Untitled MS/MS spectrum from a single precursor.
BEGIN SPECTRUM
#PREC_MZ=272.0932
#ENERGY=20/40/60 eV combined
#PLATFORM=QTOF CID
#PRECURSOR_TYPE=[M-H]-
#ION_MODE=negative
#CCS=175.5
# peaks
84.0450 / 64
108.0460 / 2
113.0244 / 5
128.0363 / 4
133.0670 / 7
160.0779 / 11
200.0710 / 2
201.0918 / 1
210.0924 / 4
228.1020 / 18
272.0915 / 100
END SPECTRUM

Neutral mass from [M-H]-: 272.0932 + 1.0073 = 273.1005 Da.
The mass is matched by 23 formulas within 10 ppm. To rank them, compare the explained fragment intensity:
C15H15NO4 +1.3 ppm, 100%
C10H16ClN5O2 +4.5 ppm, 100%
C9H16N5O3P +5.1 ppm, 100%
Tie-break: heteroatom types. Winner C15H15NO4 (+1.3 ppm, RDBE 9); runner-up C10H16ClN5O2 needs more element kinds.
Going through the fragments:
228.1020 C14H14NO2-, loss of carbon dioxide (CO2)
160.0779 C10H10NO-, loss of C5H4O3
133.0670 C9H9O-, loss of C6H5NO3
113.0244 C5H5O3-, loss of C10H9NO
84.0450 C4H6NO-, loss of C11H8O3
What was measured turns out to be Cc1c(CNC(=O)C2CC2C(=O)O)oc2ccccc12, i.e. C15H15NO4.
Stereo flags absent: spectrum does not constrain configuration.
